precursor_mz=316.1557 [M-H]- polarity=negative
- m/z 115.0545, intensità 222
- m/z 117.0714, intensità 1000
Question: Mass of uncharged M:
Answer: 317.1627
Question: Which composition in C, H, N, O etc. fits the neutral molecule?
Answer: C18H23NO4
Question: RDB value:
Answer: 8
Question: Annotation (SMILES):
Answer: C1(C(=O)N2CC(C(=O)O)C(c3ccccc3)C2)CCOC(C)C1
Question: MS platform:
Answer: Bruker timsTOF Pro 2
Question: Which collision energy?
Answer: 60 eV
Question: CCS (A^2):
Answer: 182.9
